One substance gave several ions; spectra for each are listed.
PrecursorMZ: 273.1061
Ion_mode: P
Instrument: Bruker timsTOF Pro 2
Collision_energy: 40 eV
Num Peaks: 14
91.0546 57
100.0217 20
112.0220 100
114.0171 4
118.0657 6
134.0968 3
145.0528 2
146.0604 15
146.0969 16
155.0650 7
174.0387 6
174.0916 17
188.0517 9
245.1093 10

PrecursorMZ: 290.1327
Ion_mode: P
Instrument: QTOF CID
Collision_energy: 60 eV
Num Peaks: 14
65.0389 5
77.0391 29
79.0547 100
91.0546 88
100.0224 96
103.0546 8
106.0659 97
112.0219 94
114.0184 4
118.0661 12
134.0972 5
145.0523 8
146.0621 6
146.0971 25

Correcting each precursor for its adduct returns 289.1254 from 273.1061 as [M+H-NH3]+; 289.1254 from 290.1327 as [M+H]+.
- what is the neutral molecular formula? C15H19N3OS
- What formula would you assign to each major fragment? from the [M+H-NH3]+ precursor, 174.0916 C11H12NO+; 146.0969 C10H12N+; 112.0220 C5H6NS+; 100.0217 C4H6NS+; 91.0546 C7H7+
- Enter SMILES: CCN(CCc1nccs1)C(=O)C(N)c1ccccc1
